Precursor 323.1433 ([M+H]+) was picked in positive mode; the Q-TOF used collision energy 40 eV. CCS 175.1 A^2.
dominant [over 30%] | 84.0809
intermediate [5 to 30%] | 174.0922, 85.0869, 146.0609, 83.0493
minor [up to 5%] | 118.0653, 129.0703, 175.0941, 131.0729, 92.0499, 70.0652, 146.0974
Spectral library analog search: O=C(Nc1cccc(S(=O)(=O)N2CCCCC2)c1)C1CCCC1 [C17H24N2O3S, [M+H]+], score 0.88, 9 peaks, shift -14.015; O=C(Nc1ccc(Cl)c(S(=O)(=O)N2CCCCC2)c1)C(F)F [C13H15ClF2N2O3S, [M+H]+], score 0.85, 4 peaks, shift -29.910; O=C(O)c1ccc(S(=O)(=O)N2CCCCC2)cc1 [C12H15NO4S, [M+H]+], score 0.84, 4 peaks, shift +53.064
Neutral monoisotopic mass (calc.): 322.1351
Formulas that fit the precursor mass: C16H22N2O3S (+2.8 ppm), C14H24F2N2S2 (+3.5 ppm), C17H15FN6 (+5.6 ppm), C17H23O4P (+8.2 ppm), C21H22OS (-9.7 ppm); 45 CHNOPSFCl formulas within 10 ppm
Which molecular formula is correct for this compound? C16H22N2O3S
Annotate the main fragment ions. 174.0922 C11H12NO+; 146.0609 C9H8NO+; 131.0729 C9H9N+; 118.0653 C8H8N+; 84.0809 C5H10N+; 83.0493 C5H7O+
Deduced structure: O=C(Nc1cccc(S(=O)(=O)N2CCCCC2)c1)C1CCC1
